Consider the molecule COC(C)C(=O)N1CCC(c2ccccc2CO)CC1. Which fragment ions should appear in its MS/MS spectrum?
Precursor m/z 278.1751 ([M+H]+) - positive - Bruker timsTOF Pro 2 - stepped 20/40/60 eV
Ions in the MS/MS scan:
91.0550 31 C7H7+
105.0706 23 C8H9+
115.0544 41 C9H7+
117.0703 29 C9H9+
127.0548 30 C10H7+
128.0624 123 C10H8+
129.0698 49 C10H9+
143.0856 45 C11H11+
172.1121 48 C12H14N+
174.1282 999 C12H16N+
192.1386 107 C12H18NO+
218.1544 59 C14H20NO+
278.1755 126 C16H24NO3+
CCS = 168.6
